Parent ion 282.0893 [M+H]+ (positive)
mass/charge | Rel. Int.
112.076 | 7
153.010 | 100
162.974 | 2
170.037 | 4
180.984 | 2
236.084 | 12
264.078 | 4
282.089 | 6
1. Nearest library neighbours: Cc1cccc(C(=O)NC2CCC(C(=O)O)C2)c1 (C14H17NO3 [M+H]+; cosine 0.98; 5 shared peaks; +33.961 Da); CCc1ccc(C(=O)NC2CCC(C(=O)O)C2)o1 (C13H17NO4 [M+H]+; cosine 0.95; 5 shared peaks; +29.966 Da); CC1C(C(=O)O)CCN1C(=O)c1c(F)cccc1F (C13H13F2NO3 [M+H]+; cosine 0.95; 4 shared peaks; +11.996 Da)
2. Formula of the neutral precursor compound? C14H16ClNO3
3. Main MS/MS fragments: 264.078 C14H15ClNO2+, 236.084 C13H15ClNO+, 170.037 C8H9ClNO+, 153.010 C8H6ClO+, 112.076 C6H10NO+
4. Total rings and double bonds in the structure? 7
5. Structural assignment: Cc1ccc(C(=O)NC2CCC(C(=O)O)C2)cc1Cl
6. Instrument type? Orbitrap ID-X
7. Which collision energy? NCE 20
